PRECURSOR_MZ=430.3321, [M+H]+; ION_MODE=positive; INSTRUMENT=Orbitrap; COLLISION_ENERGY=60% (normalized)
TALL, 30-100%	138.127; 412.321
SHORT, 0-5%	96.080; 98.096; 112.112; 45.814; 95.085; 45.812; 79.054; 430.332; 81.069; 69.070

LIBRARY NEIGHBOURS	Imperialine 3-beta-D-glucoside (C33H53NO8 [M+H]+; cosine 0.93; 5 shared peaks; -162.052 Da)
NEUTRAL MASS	429.3243
FORMULA	C27H43NO3
FRAGMENTS	412.321 C27H42NO2+, 138.127 C9H16N+, 112.112 C7H14N+, 98.096 C6H12N+, 96.080 C6H10N+
NEUTRAL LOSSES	H2O (water) to 412.321
SMILES	CC1CCC2N(C1)CC1C3CC4C(CC(=O)C5CC(O)CCC54C)C3CCC1C2(C)O
MAIN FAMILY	Liliaceae
